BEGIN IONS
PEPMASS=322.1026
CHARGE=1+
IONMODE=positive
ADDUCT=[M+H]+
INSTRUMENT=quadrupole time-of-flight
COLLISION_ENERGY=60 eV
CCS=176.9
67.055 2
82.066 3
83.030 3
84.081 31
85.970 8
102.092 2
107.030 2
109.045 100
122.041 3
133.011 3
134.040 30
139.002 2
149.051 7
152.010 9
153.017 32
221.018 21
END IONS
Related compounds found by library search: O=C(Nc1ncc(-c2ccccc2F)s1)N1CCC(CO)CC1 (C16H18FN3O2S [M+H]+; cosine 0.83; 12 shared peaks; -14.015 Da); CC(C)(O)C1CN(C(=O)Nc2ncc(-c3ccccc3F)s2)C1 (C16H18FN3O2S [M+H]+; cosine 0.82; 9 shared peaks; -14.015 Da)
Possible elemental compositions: C15H16FN3O2S (+1.9 ppm), C10H11F4N7O (-2.5 ppm), C15H19N3OS2 (-5.1 ppm), C9H18F3N3O4S (-5.3 ppm), C8H16F4N5O2P (-7.6 ppm); 60 CHNOPSFCl formulas within 10 ppm
Molecular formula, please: C15H16FN3O2S
Interpret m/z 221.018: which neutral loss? C5H11NO
Substructure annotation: alcohol; urea; benzene ring; piperidine; thiazole; aryl fluoride
Identify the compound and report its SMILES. O=C(Nc1ncc(-c2ccccc2F)s1)N1CCC(O)CC1
